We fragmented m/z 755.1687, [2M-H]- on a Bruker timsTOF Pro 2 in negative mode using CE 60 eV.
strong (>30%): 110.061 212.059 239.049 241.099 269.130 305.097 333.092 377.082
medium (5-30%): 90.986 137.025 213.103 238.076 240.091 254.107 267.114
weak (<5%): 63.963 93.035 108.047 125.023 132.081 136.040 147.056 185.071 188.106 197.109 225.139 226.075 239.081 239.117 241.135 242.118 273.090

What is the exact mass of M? 378.0886. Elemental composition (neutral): C17H18N2O6S. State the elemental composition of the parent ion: C34H35N4O12S2-. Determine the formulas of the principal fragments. 269.130 C16H17N2O2-, 267.114 C16H15N2O2-, 241.099 C14H13N2O2-, 239.049 C10H11N2O3S-, 110.061 C6H8NO-. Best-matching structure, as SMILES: C1CN(c2ccc(C(=O)NCc3cc(C(=O)O)c(C)o3)cc2)S(=O)(=O)C1.
